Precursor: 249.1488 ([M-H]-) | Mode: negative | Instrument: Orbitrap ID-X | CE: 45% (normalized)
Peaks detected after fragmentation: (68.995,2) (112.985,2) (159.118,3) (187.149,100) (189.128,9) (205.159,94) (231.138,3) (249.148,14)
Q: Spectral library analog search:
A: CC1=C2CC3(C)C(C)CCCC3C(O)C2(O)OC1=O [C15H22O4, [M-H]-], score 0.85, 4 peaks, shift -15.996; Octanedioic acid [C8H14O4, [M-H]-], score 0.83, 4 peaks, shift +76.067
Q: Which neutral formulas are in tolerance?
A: C9H23N4O2P (+0.9 ppm), C8H19FN6O2 (+2.9 ppm), C15H22O3 (-3.3 ppm); 5 CHNOPSFCl formulas within 5 ppm
Q: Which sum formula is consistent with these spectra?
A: C15H22O3
Q: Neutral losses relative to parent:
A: H2O (water) to 231.138; CO2 (carbon dioxide) to 205.159
Q: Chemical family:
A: Lipids and lipid-like molecules > Prenol lipids > Sesquiterpenoids
Q: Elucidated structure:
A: CC1CCC2C(C(=O)O)=CC3(O)CC(C)(C)CC123
